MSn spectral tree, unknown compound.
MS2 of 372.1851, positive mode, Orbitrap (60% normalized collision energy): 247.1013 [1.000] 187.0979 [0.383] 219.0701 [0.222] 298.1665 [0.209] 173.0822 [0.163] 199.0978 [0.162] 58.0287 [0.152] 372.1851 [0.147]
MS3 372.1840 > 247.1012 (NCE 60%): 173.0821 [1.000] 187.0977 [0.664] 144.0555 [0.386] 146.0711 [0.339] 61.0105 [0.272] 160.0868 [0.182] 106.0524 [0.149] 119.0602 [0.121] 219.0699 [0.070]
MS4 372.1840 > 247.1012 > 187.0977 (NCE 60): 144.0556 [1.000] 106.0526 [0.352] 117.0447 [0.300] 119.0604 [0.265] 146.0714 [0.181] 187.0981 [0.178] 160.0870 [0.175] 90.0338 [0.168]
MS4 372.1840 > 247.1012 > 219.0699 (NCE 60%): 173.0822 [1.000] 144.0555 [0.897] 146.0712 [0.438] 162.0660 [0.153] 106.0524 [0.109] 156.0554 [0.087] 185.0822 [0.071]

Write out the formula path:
C19H26N5OS+ -(C7H11NO)-> C12H15N4S+ -(C2H4S)-> C10H11N4+
C19H26N5OS+ -(C7H11NO)-> C12H15N4S+ -(C2H4)-> C10H11N4S+
1. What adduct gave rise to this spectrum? [M+H]+
2. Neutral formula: C19H25N5OS
3. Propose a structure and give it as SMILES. O=C(Cn1ccnc1-c1ccnc(N2CCSCC2)c1)NC1CCCC1
